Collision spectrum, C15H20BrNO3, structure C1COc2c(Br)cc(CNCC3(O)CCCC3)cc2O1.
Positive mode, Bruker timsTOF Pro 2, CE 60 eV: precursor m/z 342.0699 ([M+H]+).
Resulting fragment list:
91.055, 22 "C7H7+"
92.063, 17 "C7H8+"
154.950, 38 "C6H4Br+"
182.945, 23 "C7H4BrO+"
198.976, 23 "C8H8BrO+"
200.955, 100 "C7H6BrO2+"
208.961, 27 "C9H6BrO+"
226.971, 42 "C9H8BrO2+"
CCS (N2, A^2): 176.9
